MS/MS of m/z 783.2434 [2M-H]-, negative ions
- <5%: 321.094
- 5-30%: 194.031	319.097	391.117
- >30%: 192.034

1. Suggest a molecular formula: C18H21ClN4O4
2. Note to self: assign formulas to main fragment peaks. 319.097 C15H16ClN4O2-; 192.034 C9H7ClN3-
3. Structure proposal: Cc1nc(C(=O)N(CCC(=O)O)C2CCOCC2)nn1-c1ccc(Cl)cc1
4. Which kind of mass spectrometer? Bruker timsTOF Pro 2
5. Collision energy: 60 eV
6. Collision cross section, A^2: 275.8
